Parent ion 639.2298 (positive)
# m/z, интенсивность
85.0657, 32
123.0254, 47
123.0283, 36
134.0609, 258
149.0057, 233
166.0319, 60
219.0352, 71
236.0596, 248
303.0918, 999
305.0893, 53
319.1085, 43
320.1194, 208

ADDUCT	[2M+H]+
FORMULA	C14H17N5O2S
GROUPS	amide; thioether; benzene ring
SMILES	NC(=O)c1ccc(CSc2nnnn2C2CCOCC2)cc1
INSTRUMENT	Bruker timsTOF Pro 2
COLLISION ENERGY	40 eV
CCS	246.1
